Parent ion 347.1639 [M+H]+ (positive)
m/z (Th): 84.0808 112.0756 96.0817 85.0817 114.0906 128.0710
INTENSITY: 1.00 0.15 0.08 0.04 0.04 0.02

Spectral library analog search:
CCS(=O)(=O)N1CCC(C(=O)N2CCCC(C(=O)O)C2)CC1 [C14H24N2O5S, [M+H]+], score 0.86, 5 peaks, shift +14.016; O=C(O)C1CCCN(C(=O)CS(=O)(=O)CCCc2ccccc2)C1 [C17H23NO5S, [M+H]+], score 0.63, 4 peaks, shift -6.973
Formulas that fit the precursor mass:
C10H25Cl2FN8 (+0.9 ppm), C15H26N2O5S (+1.1 ppm), C16H19FN6O2 (+3.7 ppm), C11H17F3N10 (-6.8 ppm), C15H23FN2O6 (+7.5 ppm); 65 CHNOPSFCl formulas within 10 ppm
Elemental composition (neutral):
C15H26N2O5S
Which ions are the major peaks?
114.0906 C6H12NO+, 112.0756 C6H10NO+, 96.0817 C6H10N+, 84.0808 C5H10N+
Q: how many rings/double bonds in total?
4
Suggested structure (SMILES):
CC1CCC(NS(=O)(=O)CC(=O)N2CCCCC2C(=O)O)CC1
Name:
1-{2-[(4-methylcyclohexyl)sulfamoyl]acetyl}piperidine-2-carboxylic acid
Instrument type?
Bruker timsTOF Pro 2
CE:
60 eV
Collision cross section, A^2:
184.1
